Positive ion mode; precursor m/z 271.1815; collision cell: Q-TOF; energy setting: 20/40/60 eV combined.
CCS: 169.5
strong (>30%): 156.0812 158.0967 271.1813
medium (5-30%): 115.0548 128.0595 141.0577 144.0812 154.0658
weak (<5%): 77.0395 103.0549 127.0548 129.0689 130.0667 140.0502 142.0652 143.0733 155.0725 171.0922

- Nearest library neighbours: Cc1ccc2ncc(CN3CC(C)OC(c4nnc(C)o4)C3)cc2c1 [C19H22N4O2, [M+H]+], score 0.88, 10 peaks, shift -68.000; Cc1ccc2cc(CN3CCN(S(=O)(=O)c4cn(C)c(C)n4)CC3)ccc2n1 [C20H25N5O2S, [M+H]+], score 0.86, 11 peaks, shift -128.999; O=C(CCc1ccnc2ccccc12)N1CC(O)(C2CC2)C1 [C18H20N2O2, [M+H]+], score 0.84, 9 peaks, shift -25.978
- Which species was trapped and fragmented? [M+H]+
- Proposed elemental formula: C17H22N2O
- Identity: [(2-methylquinolin-6-yl)methyl][1-(oxolan-3-yl)ethyl]amine
- Structure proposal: Cc1ccc2cc(CNC(C)C3CCOC3)ccc2n1
